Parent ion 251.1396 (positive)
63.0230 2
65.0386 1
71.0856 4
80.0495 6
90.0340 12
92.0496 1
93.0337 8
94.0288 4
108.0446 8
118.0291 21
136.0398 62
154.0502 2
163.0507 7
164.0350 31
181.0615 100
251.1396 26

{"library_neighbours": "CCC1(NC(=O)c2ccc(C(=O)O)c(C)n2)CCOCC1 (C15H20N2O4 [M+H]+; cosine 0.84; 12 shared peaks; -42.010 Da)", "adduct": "[M+H]+", "candidate_formulas": "C13H18N2O3 (+2.3 ppm), C7H19N6O2P (+6.4 ppm), C13H21ClF2 (+9.4 ppm); 10 CHNOPSFCl formulas within 10 ppm", "formula": "C13H18N2O3", "fragments": "181.0615 C8H9N2O3+, 164.0350 C8H6NO3+, 136.0398 C7H6NO2+", "smiles": "Cc1nc(C(=O)NC(C)C(C)C)ccc1C(=O)O", "instrument": "Bruker timsTOF Pro 2", "collision_energy": "20/40/60 eV combined", "ccs": "161.8"}
